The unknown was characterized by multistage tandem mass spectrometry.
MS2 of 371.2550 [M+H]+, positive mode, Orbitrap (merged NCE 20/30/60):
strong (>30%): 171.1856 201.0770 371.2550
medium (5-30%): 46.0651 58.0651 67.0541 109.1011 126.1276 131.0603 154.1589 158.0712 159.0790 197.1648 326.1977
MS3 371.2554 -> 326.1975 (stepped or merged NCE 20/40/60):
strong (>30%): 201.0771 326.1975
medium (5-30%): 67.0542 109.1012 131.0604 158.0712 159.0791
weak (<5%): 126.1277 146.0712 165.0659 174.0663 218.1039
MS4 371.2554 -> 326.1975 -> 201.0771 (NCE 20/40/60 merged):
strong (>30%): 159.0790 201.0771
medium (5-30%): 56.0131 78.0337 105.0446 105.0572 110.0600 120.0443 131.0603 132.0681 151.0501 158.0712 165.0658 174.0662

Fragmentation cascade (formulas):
C20H31N6O+ -(C2H7N)-> C18H24N5O+ -(C8H15N)-> C10H9N4O+
formula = C20H30N6O
smiles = CN(C)C(CNC(=O)NCc1ccc(-n2ccnc2)nc1)C1CCCCC1
